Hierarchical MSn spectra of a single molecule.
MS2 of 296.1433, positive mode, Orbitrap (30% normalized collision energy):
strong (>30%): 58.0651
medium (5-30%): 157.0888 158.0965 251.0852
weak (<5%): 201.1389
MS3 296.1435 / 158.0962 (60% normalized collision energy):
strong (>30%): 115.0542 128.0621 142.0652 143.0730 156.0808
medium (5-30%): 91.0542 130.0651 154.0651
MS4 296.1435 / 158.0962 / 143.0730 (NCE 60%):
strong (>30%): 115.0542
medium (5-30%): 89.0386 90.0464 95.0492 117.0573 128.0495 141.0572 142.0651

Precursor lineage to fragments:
C14H22N3O2S+, minus C3H10N2O2S gives C11H12N+, minus CH3 gives C10H9N+
What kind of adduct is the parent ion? [M+H]+
Q: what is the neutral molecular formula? C14H21N3O2S
Enter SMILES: CNS(=O)(=O)Cc1ccc2[nH]cc(CCN(C)C)c2c1
What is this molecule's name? sumatriptan
